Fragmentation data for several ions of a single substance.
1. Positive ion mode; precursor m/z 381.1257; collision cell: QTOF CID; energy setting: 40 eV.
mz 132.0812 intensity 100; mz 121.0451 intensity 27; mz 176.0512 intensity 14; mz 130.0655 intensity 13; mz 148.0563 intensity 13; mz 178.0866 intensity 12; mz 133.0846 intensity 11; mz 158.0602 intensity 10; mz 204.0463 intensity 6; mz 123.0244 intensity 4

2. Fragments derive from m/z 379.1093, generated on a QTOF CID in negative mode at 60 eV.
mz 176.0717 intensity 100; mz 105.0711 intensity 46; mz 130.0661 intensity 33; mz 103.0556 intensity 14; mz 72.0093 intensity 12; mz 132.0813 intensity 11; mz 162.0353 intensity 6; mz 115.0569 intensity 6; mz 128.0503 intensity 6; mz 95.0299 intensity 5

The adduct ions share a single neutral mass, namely 380.1184 from 381.1257 as [M+H]+; 380.1166 from 379.1093 as [M-H]-.
Molecular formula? C21H17FN2O4. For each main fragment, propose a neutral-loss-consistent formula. from the [M+H]+ precursor, 178.0866 C10H12NO2+, 176.0512 C10H7FNO+, 148.0563 C9H7FN+, 132.0812 C9H10N+, 130.0655 C9H8N+. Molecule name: 2-{2-[2-(4-fluorophenyl)-1,3-oxazol-4-yl]acetyl}-1,2,3,4-tetrahydroisoquinoline-3-carboxylic acid. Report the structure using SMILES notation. O=C(O)C1Cc2ccccc2CN1C(=O)Cc1coc(-c2ccc(F)cc2)n1.
